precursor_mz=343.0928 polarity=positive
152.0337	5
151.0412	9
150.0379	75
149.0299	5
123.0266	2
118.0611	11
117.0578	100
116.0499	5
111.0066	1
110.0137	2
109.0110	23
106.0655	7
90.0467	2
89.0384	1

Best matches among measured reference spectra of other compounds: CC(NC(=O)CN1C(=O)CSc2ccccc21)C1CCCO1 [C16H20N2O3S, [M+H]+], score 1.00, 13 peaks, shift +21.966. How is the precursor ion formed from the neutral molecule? [M+H]+. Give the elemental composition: C15H16F2N2O3S. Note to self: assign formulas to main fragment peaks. 149.0299 C8H7NS+; 117.0578 C8H7N+; 116.0499 C8H6N+; 109.0110 C6H5S+; 106.0655 C7H8N+. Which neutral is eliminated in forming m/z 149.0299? C7H10F2NO3. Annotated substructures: amide; lactam; thioether; benzene ring. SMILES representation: O=C(CN1C(=O)CSc2ccccc21)N1CC(OCC(F)F)C1. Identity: 4-{2-[3-(2,2-difluoroethoxy)azetidin-1-yl]-2-oxoethyl}-3,4-dihydro-2H-1,4-benzothiazin-3-one. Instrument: Bruker timsTOF Pro 2. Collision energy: 60 eV. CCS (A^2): 173.5.
